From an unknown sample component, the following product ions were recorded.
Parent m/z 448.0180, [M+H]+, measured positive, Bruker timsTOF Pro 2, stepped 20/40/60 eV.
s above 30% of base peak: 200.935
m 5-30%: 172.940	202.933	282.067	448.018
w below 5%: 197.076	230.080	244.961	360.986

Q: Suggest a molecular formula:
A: C18H14BrF4NO3
Q: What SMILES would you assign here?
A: O=C(c1c(F)cccc1Br)N1CCOC(c2cccc(OC(F)(F)F)c2)C1
Q: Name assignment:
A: 4-(2-bromo-6-fluorobenzoyl)-2-[3-(trifluoromethoxy)phenyl]morpholine
